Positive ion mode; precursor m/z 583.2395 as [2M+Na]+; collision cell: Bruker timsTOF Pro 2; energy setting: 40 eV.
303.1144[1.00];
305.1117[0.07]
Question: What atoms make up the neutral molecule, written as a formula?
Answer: C14H20N2O2S
